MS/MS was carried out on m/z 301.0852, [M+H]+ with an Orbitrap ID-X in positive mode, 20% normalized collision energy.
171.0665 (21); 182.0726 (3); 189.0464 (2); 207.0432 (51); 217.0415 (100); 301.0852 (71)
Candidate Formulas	C15H13ClN4O (+0.4 ppm), C14H13N4O2P (+1.0 ppm), C11H18ClFO6 (+1.1 ppm), C12H14ClFN4O2 (-3.4 ppm), C7H11F3N6O4 (-4.9 ppm); 27 CHNOPSFCl formulas within 5 ppm
Formula	C15H13ClN4O
Smiles	o1cccc1C1CC(c2ccccc2Cl)Nc2ncnn21
